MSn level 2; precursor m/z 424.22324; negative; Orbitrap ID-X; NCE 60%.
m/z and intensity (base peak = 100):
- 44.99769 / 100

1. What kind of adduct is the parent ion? [M+HCOO]-
2. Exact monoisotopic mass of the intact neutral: 379.2260
3. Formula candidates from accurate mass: C13H27F2N9O2 (-1.4 ppm), C16H26FN9O (+1.6 ppm), C23H29N3O2 (-2.5 ppm); 18 CHNOPSFCl formulas within 5 ppm
4. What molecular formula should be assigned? C23H29N3O2
5. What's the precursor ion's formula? C24H30N3O4-
6. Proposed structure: CC(C)C(=O)NCC1CCCN(C(=O)c2c3c(nc4ccccc24)CCC3)C1
